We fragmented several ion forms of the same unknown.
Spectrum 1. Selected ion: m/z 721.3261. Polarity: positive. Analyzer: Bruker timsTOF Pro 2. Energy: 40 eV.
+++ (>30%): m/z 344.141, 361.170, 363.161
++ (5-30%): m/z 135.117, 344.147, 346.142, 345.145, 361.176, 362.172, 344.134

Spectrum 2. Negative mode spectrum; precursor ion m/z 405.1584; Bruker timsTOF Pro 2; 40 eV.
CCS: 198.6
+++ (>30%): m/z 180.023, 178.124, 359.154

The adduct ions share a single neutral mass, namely 360.1594 from 721.3261 as [2M+H]+; 360.1602 from 405.1584 as [M+HCOO]-.
FORMULA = C20H25ClN2O2
FRAGMENTS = from the [2M+H]+ precursor, 344.141 C20H23ClNO2+; 135.117 C10H15+
SMILES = C(N)(=O)CC(NC(=O)C12CC3CC(CC(C3)C1)C2)c1cccc(Cl)c1
NAME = (3R)-3-[(adamantan-1-yl)formamido]-3-(3-chlorophenyl)propanamide
